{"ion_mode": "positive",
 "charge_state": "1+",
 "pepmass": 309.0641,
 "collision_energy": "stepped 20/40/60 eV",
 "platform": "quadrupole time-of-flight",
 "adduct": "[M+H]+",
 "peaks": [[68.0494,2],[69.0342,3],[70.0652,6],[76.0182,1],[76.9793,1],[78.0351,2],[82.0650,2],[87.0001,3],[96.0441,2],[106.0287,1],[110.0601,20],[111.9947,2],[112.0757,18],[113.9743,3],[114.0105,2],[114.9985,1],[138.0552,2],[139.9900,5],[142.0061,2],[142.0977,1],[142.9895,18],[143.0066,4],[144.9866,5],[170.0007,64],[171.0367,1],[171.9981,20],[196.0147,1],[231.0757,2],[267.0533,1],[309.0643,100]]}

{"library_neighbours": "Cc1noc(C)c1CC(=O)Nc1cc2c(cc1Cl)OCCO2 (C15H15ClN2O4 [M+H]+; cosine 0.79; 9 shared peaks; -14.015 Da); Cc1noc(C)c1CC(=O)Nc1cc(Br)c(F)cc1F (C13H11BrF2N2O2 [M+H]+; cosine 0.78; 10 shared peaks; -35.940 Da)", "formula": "C14H13ClN2O4", "smiles": "Cc1noc(C)c1CC(=O)Nc1cc2c(cc1Cl)OCO2"}
